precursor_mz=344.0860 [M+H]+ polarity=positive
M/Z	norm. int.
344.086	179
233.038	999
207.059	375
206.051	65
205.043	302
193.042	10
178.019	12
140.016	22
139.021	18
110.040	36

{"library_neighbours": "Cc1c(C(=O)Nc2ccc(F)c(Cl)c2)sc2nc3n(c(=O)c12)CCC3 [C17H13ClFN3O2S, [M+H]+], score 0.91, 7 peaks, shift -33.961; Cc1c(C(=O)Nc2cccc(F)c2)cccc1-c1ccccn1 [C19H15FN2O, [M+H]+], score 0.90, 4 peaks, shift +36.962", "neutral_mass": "343.0791", "formula": "C17H14FN3O2S", "smiles": "c1(=O)c2c(C)c(C(=O)Nc3ccc(F)cc3)sc2nc2n1CCC2", "instrument": "Orbitrap ID-X", "collision_energy": "NCE 45"}
